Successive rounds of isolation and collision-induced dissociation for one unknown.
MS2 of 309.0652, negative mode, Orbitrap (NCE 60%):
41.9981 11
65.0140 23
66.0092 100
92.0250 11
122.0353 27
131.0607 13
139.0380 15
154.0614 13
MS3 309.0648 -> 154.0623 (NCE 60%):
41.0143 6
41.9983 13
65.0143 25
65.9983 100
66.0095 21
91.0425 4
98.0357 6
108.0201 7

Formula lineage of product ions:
C12H13N4O4S- -(C6H5NO2S)-> C6H8N3O2-
1. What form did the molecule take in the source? [M-H]-
2. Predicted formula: C12H14N4O4S
3. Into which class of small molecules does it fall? Benzene and substituted derivatives / Benzenesulfonamides
4. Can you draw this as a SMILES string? COc1cc(NS(=O)(=O)c2ccc(N)cc2)nc(OC)n1
5. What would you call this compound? sulfadimethoxine
